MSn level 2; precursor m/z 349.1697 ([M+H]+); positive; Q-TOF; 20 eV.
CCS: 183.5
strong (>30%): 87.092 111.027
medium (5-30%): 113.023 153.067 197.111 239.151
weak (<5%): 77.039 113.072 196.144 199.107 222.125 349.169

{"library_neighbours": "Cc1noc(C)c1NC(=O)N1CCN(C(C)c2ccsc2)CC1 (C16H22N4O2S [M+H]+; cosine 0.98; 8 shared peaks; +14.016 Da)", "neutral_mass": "348.1620", "candidate_formulas": "C15H18F2N8 (+0.5 ppm), C17H24N4O2S (+1.2 ppm), C15H29N2O3PS (-3.5 ppm), C11H27Cl2FN6O (+4.8 ppm); 57 CHNOPSFCl formulas within 10 ppm", "formula": "C17H24N4O2S", "fragments": "239.151 C11H19N4O2+; 197.111 C10H17N2S+; 153.067 C7H9N2O2+; 111.027 C6H7S+; 87.092 C4H11N2+", "rdbe": "8", "smiles": "c1(C(C)N2CCN(C(=O)Nc3c(CC)noc3C)CC2)ccsc1"}
